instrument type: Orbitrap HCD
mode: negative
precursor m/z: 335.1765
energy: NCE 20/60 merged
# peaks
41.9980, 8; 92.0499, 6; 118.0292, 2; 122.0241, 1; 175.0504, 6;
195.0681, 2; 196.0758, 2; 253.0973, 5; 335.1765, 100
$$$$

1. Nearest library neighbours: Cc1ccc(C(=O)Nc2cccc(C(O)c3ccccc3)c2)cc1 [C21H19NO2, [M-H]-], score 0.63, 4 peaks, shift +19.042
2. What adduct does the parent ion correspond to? [M-H]-
3. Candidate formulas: C21H24N2O2 (0.0 ppm), C13H26ClFN6O (-0.9 ppm), C18H25FN2O3 (-3.4 ppm); 16 CHNOPSFCl formulas within 5 ppm
4. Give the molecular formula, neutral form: C21H24N2O2
5. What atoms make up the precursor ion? C21H23N2O2-
6. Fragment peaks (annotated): 253.0973 C15H13N2O2-; 175.0504 C9H7N2O2-; 92.0499 C6H6N-; 41.9980 CNO-
7. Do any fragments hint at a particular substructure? 41.9980 = cyanate
8. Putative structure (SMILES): CN(C(=O)c1cccc(NC(=O)c2ccccc2)c1)C1CCCCC1
